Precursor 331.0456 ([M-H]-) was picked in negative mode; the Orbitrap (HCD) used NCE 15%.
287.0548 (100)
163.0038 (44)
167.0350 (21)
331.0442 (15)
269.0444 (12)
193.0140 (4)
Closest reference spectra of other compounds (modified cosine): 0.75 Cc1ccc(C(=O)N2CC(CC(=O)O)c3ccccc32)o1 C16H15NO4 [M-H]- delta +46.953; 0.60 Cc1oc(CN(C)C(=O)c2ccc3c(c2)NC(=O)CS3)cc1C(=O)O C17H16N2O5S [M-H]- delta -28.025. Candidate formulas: C12H16F4O2S2 (+0.3 ppm), C10H10F6N4S (-0.5 ppm), C18H9FN4S (-1.0 ppm), C16H12O8 (-1.0 ppm), C13H13FO9 (-4.5 ppm); 53 CHNOPSFCl formulas within 5 ppm. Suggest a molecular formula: C16H12O8. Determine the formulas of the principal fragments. 287.0548 C15H11O6-; 269.0444 C15H9O5-; 193.0140 C9H5O5-; 167.0350 C8H7O4-; 163.0038 C8H3O4-. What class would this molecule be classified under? Benzene and substituted derivatives / Benzophenones. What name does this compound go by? 2-(2,6-dihydroxy-4-methoxycarbonylbenzoyl)-3-hydroxybenzoic acid. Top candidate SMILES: COC(=O)c1cc(O)c(C(=O)c2c(O)cccc2C(=O)O)c(O)c1.
